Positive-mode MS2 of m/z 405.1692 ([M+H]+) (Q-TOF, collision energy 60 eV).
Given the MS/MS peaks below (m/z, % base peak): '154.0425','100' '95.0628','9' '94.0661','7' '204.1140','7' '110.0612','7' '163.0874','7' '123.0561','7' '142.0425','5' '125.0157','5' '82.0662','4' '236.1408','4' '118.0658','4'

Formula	C20H25ClN4O3
Smiles	COC1(c2nc(C3CC3)no2)CCN(CC(=O)Nc2cccc(Cl)c2C)CC1
